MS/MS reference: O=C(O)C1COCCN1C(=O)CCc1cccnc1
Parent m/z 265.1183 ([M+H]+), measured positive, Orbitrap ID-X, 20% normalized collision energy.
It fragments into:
strong (>30%): 152.0706 [C8H10NO2+] 265.1185 [C13H17N2O4+]
medium (5-30%): 132.0656 [C5H10NO3+] 134.0601 [C8H8NO+]
weak (<5%): 86.0600 [C4H8NO+] 106.0652 [C7H8N+] 219.1131 [C12H15N2O2+]
